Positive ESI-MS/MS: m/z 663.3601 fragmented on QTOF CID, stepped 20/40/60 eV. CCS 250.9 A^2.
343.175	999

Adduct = [2M+Na]+
Formula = C16H24N4O3
Precursor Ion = C32H48N8NaO6+
